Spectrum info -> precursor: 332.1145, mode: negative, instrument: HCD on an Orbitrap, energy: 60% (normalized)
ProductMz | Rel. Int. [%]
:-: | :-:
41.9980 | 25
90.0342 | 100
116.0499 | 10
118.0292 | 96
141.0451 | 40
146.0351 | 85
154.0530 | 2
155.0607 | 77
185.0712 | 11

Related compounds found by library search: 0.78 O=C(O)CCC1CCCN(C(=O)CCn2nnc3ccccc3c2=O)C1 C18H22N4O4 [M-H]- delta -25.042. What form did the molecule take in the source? [M-H]-. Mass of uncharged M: 333.1226. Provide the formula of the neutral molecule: C18H15N5O2. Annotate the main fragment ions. 185.0712 C11H9N2O-, 155.0607 C10H7N2-, 146.0351 C7H4N3O-, 141.0451 C9H5N2-, 41.9980 CNO-. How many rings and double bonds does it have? 14. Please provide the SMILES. O=C(NCCn1nnc2ccccc2c1=O)c1c[nH]c2ccccc12.
